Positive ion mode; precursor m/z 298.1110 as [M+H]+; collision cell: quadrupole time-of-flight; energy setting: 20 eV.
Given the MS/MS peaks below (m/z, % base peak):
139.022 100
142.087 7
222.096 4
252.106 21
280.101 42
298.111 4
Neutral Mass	297.1035
Precursor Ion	C14H20NO4S+
Formula	C14H19NO4S
Groups	carboxylic acid; amide; thiophene
Smiles	Cc1cc(C(=O)NCC2(C(=O)O)CCOCC2)sc1C
